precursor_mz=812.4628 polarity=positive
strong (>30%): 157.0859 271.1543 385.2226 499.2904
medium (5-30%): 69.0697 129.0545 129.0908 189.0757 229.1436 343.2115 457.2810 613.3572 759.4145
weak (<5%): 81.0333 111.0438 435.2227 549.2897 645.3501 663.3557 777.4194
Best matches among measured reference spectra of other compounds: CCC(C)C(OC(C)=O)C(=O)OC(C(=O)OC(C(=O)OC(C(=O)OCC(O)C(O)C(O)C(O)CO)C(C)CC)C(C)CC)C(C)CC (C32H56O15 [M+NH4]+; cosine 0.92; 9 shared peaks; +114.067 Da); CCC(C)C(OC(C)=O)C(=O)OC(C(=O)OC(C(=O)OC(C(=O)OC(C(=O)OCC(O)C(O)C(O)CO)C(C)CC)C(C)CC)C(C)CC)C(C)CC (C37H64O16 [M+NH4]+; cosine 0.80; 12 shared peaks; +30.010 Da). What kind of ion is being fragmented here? [M+NH4]+. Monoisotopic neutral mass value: 794.4300. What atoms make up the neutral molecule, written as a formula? C38H66O17. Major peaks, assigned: 759.4145 C38H63O15+; 499.2904 C26H43O9+; 385.2226 C20H33O7+; 343.2115 C18H31O6+; 271.1543 C14H23O5+; 157.0859 C8H13O3+; 129.0908 C7H13O2+; 129.0545 C6H9O3+. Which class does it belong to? Hexacarboxylic acids and derivatives. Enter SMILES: CC(CC)C(OC(C)=O)C(=O)OC(C(=O)OC(C(=O)OC(C(=O)OC(C(=O)OCC(O)C(O)C(O)C(O)CO)C(C)CC)C(C)CC)C(C)CC)C(C)CC. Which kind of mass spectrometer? Orbitrap ID-X. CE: 15% (normalized).
